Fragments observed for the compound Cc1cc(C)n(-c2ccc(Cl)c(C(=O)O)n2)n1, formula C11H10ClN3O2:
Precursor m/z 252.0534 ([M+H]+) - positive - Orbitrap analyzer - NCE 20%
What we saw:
171.0791  64 (C10H9N3+), 206.0478  95 (C10H9ClN3+), 208.0635  77 (C10H11ClN3+), 224.0584  550 (C10H11ClN3O+), 234.0427  26 (C11H9ClN3O+), 252.0531  1000 (C11H11ClN3O2+)
